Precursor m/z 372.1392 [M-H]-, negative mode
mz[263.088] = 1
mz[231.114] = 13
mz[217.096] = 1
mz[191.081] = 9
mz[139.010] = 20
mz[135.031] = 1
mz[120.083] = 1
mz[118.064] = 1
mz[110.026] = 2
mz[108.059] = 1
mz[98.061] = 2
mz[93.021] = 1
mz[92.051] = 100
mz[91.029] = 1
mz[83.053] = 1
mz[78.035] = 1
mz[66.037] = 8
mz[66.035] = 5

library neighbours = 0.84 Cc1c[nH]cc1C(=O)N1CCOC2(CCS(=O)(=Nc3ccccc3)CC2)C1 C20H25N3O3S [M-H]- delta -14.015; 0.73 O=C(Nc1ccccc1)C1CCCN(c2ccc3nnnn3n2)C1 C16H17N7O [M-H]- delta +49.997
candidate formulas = C19H23N3O3S (+1.2 ppm), C13H25F2N3O5S (-4.9 ppm), C9H21F6N7S (-5.0 ppm), C15H23N3O8 (-5.5 ppm); 87 CHNOPSFCl formulas within 10 ppm
formula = C19H23N3O3S
precursor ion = C19H22N3O3S-
rdbe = 10
name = 9-(phenylimino)-4-(1H-pyrrole-3-carbonyl)-1-oxa-9lambda6-thia-4-azaspiro[5.5]undecan-9-one
smiles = O=C(c1cc[nH]c1)N1CCOC2(CCS(=O)(=Nc3ccccc3)CC2)C1
instrument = Bruker timsTOF Pro 2
collision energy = 60 eV
ccs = 190.1
